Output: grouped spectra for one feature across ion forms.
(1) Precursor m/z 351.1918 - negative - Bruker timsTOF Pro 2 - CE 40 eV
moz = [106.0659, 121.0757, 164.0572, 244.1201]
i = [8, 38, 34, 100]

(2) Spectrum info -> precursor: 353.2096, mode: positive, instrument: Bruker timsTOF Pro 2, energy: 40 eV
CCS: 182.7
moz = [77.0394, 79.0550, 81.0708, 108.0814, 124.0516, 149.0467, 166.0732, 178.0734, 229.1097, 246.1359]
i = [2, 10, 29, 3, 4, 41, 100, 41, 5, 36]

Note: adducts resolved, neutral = 352.1991 from 351.1918 as [M-H]-, 352.2023 from 353.2096 as [M+H]+.
1. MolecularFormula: C19H24N6O
2. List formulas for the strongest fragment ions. from the [M-H]- precursor, 244.1201 C12H14N5O-, 164.0572 C6H6N5O-, 106.0659 C7H8N-
3. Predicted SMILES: c1cccc(NC2(CNc3nc4c(cnn4C)c(=O)[nH]3)CCCC2)c1C
